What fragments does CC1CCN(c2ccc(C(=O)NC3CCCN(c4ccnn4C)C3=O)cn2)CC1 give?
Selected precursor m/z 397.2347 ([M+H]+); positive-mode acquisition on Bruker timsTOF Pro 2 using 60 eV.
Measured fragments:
>30% | 203.1185
5-30% | 98.0976 / 150.1036 / 176.1314
<5% | 78.0352 / 108.0569 / 133.0406 / 136.0878 / 137.0959 / 148.1129 / 150.0671 / 175.1235 / 220.1449
